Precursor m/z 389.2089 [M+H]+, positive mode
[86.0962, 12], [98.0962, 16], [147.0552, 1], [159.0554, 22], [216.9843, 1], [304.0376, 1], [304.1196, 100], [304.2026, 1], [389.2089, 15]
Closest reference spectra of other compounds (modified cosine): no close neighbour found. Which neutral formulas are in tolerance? C16H29ClF4N4 (-0.2 ppm), C19H33O6P (+0.4 ppm), C22H24N6O (+1.2 ppm), C21H37ClS2 (-2.3 ppm), C21H28N2O5 (+4.6 ppm); 42 CHNOPSFCl formulas within 5 ppm. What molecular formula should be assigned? C22H24N6O. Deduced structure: CC1CCCN1Cc1nc2ccc(NC(=O)c3ccc4c(cnn4C)c3)cc2[nH]1. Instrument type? Orbitrap ID-X. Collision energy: NCE 20.
